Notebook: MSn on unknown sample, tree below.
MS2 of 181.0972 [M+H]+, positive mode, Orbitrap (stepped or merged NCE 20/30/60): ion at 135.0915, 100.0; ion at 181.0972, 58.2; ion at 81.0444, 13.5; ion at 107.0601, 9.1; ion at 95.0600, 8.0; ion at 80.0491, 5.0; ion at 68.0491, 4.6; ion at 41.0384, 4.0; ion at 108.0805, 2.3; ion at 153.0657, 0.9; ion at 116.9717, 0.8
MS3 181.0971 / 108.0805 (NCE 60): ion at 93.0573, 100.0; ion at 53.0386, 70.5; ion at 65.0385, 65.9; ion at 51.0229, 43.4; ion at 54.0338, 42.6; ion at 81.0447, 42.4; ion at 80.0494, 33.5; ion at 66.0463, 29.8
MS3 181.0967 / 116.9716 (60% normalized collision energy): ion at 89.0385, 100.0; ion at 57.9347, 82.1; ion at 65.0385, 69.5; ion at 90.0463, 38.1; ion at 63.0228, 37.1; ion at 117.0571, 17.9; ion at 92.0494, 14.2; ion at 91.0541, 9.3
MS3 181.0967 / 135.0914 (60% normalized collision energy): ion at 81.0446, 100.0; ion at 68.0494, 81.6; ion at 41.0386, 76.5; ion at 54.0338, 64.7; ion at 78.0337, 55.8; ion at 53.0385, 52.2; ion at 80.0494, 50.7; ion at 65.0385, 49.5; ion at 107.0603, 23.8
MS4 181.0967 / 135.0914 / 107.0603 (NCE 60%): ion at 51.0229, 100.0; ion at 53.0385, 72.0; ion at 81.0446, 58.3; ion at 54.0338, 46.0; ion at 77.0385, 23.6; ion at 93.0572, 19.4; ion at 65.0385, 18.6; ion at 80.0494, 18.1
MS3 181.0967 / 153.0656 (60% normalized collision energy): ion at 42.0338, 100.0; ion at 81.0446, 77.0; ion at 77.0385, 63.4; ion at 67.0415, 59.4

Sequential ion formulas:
C9H13N2O2+, minus CH2O2 gives C8H11N2+, minus C2H4 gives C6H7N2+
C9H13N2O2+, minus C2H4 gives C7H9N2O2+
Question: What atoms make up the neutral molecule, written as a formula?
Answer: C9H12N2O2
Question: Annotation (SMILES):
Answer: C(=O)(O)C(C)n1ccc(C2CC2)n1
Question: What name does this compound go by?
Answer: 2-(3-cyclopropyl-1H-pyrazol-1-yl)propanoic acid
